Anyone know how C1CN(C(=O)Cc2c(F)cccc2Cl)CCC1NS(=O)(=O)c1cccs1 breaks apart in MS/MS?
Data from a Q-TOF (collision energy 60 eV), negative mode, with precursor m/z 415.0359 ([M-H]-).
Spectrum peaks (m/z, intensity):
Abundant, >30%: 82.996, 161.969, 187.984, 245.042 | Less abundant, 5-30%: 63.962, 77.965, 96.999, 97.012, 146.958, 166.007 | Low abundance, <5%: 64.969, 97.077, 143.006, 150.035, 161.038, 243.027
CCS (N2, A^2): 197.7
